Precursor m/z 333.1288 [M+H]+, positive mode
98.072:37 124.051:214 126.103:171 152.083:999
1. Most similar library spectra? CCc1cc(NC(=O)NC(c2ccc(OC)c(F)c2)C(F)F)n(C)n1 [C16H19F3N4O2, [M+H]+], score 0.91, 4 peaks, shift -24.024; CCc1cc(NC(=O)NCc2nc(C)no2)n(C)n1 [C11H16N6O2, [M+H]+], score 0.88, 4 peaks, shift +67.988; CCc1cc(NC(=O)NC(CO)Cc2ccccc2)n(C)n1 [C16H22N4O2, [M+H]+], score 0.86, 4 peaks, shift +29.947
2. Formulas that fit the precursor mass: C12H15F3N6O2 (+2.0 ppm), C10H20F3N4O3P (-3.0 ppm), C12H23F2O6P (+4.5 ppm), C14H16N6O4 (-5.4 ppm), C15H22F2N2S2 (+6.9 ppm); 73 CHNOPSFCl formulas within 10 ppm
3. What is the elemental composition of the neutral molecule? C12H15F3N6O2
4. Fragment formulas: 126.103 C6H12N3+; 124.051 C5H6N3O+; 98.072 C4H8N3+
5. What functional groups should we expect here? urea; pyrazole; trifluoromethyl
6. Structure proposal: CCc1cc(NC(=O)NC(C)c2nc(C(F)(F)F)no2)n(C)n1
7. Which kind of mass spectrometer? Bruker timsTOF Pro 2
8. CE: 40 eV
